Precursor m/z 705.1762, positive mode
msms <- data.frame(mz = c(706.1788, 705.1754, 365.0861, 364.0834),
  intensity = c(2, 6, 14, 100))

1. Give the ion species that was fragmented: [2M+Na]+
2. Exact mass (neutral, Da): 341.0933
3. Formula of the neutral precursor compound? C15H19NO6S
4. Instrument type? Bruker timsTOF Pro 2
5. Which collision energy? 20 eV
6. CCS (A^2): 244.8
